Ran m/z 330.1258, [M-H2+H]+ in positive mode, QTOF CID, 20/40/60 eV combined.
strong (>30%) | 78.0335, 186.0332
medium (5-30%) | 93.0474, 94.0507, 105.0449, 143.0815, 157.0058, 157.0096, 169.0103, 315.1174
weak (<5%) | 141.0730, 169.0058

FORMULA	C17H21N3O2S
RDBE	9
NAME	2-[4-(2-methylphenyl)piperidin-1-yl]pyridine-3-sulfonamide
SMILES	Cc1ccccc1C1CCN(c2ncccc2S(N)(=O)=O)CC1
